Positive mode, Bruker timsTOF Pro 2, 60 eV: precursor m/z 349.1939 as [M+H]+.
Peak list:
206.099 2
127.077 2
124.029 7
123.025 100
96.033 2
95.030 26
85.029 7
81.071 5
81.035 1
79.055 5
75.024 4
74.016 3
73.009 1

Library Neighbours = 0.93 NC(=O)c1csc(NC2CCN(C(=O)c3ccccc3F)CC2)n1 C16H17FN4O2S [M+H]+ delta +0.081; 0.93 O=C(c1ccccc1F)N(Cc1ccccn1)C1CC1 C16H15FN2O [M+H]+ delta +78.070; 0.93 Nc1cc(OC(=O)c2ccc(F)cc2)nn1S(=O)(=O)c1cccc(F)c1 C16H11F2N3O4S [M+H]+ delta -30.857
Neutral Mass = 348.1849
Candidate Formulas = C17H30FO4P (+0.1 ppm), C19H25FN2O3 (+4.9 ppm), C14H26ClFN6O (+7.3 ppm); 42 CHNOPSFCl formulas within 10 ppm
Formula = C19H25FN2O3
Smiles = O=C(CCC1CCCO1)NC1CCN(C(=O)c2ccccc2F)CC1
